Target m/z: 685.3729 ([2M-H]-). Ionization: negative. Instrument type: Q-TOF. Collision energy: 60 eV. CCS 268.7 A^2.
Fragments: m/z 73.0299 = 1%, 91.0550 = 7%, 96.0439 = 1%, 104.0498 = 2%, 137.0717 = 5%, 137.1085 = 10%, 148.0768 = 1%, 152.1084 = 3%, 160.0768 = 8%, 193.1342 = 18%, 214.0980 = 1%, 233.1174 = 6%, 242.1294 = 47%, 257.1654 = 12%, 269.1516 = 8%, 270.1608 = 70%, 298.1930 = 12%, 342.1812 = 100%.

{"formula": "C19H25N3O3", "fragments": "342.1812 C19H24N3O3-, 270.1608 C16H20N3O-, 242.1294 C14H16N3O-", "smiles": "Cc1nn(C(C)(C)C)cc1C(=O)N(Cc1ccccc1)C(C)C(=O)O", "name": "2-[N-benzyl-1-(1-tert-butyl-3-methyl-1H-pyrazol-4-yl)formamido]propanoic acid"}
